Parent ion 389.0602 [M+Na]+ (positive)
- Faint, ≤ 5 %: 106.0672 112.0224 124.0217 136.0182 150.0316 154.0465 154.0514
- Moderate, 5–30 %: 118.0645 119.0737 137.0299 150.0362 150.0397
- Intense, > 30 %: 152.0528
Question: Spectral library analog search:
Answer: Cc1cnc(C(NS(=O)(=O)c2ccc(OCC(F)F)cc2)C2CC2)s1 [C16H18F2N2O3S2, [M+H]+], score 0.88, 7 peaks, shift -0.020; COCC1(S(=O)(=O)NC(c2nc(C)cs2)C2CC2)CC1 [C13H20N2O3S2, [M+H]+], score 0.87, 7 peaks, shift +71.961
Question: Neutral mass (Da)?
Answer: 366.0708
Question: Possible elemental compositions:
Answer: C16H18N2O4S2 (+0.5 ppm), C13H14ClF3N4O3 (+0.9 ppm), C14H21ClFN2O2PS (-6.6 ppm), C18H16F2O4S (-7.5 ppm); 153 CHNOPSFCl formulas within 10 ppm
Question: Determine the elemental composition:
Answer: C16H18N2O4S2
Question: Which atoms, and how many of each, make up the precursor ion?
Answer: C16H18N2NaO4S2+
Question: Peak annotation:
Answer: 152.0528 C8H10NS+; 150.0362 C8H8NS+
Question: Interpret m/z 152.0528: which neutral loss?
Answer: C8H8NNaO4S
Question: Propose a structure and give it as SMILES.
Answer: Cc1cnc(C(NS(=O)(=O)c2cccc3c2OCCO3)C2CC2)s1
Question: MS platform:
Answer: Bruker timsTOF Pro 2
Question: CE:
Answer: 40 eV
Question: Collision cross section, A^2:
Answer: 185.4
